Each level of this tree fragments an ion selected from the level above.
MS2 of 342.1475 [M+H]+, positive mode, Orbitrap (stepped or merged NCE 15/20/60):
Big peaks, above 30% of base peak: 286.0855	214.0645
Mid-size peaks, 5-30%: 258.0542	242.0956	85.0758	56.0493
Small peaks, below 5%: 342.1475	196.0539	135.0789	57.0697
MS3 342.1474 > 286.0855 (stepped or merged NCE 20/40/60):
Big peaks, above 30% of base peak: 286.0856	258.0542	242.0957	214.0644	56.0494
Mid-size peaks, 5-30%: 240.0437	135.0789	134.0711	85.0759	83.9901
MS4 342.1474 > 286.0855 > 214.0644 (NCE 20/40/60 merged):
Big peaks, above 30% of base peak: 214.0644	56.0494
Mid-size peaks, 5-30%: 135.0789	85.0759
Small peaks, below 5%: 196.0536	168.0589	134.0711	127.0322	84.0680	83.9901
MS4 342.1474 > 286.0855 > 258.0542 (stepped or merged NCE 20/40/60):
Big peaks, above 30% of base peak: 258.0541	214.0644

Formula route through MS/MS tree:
C15H24N3O4S+ -(C4H8)-> C11H16N3O4S+ -(C3H4O2)-> C8H12N3O2S+
C15H24N3O4S+ -(C4H8)-> C11H16N3O4S+ -(C2H4)-> C9H12N3O4S+
formula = C15H23N3O4S
smiles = C1CN(c2nc(C(=O)OCC)cs2)CCN1C(=O)OC(C)(C)C
